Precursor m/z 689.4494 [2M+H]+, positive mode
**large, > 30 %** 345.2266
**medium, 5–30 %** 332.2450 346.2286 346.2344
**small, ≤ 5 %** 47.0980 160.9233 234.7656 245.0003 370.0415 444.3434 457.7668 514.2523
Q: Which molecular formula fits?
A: C19H28N4O2
Q: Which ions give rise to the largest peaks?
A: 345.2266 C19H29N4O2+
Q: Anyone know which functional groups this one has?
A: phenol, alcohol, tertiary amine, benzene ring
Q: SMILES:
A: c1(C)nnc(CN(Cc2cccc(O)c2)C2CCC(O)CC2)n1CC
Q: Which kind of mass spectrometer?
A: Bruker timsTOF Pro 2
Q: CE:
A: 20 eV
Q: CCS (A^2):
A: 258.6
